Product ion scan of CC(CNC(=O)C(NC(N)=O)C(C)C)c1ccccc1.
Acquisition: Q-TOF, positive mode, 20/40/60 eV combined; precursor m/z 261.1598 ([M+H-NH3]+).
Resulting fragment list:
tall (over 30%): 91.0543
medium (5 to 30%): 119.0844 / 143.0815
short (up to 5%): 65.0370 / 119.0791 / 155.1207 / 162.0915 / 203.1062 / 261.1594
Collision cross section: 159.6
